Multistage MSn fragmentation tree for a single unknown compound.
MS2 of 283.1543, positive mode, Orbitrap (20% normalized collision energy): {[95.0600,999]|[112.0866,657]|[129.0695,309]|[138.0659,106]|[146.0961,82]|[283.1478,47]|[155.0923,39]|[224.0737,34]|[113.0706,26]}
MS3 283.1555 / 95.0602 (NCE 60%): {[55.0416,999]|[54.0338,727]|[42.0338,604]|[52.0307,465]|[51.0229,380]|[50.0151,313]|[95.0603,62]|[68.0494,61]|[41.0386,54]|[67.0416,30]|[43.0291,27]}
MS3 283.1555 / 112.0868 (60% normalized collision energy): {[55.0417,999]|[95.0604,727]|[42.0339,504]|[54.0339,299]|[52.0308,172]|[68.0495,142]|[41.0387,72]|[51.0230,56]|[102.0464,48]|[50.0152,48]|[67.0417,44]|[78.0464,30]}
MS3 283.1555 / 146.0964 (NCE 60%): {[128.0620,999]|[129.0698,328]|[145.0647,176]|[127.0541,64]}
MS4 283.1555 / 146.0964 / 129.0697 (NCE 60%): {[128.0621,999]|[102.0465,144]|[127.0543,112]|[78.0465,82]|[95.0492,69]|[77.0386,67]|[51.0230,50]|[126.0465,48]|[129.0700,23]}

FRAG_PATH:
C16H19N4O+, minus C11H12N2O gives C5H7N2+
C16H19N4O+, minus C11H9NO gives C5H10N3+
C16H19N4O+, minus C6H7N3O gives C10H12N+, minus H3N gives C10H9+
adduct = [M+H]+
formula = C16H18N4O
smiles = N(Cc1ccn(C)n1)C(=O)N1C2CCC1c1ccccc12
